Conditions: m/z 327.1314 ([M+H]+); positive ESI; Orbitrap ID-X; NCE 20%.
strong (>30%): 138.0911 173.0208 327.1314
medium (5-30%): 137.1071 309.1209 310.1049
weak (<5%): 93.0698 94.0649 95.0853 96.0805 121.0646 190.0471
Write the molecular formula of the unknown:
C16H17F3N2O2
Q: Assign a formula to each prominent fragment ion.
310.1049 C16H15F3NO2+, 309.1209 C16H16F3N2O+, 173.0208 C8H4F3O+, 138.0911 C8H12NO+, 137.1071 C8H13N2+
Write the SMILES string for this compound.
C1(NC(=O)c2cccc(C(F)F)c2F)CCC(=O)NC12CCC2
